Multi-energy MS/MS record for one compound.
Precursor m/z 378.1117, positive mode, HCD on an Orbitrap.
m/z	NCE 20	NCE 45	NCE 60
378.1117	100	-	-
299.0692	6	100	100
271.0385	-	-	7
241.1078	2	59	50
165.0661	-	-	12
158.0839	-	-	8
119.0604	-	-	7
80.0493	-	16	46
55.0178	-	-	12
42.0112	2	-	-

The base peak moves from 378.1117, C20H17ClN5O+, at the lowest energy to 299.0692, C15H12ClN4O+, at the highest.
Which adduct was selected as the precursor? [M+H]+. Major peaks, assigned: 299.0692 C15H12ClN4O+, 241.1078 C13H13N4O+, 80.0493 C5H6N+, 55.0178 C3H3O+. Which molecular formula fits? C20H16ClN5O. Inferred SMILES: C1(=O)CCCC2=C1C(c1ccccc1Cl)N1NC(c3ccncc3)=NC1=N2.
